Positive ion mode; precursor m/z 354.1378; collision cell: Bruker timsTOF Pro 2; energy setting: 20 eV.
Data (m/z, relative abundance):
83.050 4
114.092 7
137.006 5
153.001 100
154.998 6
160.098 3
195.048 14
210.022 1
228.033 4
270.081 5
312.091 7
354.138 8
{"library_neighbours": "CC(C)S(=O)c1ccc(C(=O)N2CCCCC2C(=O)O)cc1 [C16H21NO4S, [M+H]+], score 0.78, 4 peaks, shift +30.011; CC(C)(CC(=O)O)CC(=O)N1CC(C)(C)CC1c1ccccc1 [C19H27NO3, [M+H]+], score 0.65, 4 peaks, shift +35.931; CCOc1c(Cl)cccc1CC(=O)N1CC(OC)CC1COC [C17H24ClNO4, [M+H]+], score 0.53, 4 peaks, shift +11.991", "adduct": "[M+H]+", "candidate_formulas": "C16H21FN3O3P (+0.2 ppm), C10H23N7O3S2 (+0.4 ppm), C14H24FNO6S (-0.9 ppm), C17H23NO5S (+2.3 ppm), C11H23ClF3N3O4 (-6.8 ppm); 69 CHNOPSFCl formulas within 10 ppm", "formula": "C17H23NO5S", "neutral_losses": "C3H6 (propene) to 312.091", "smiles": "CC(C)S(=O)c1ccc(C(=O)N(CC(=O)O)C2CCOCC2)cc1"}
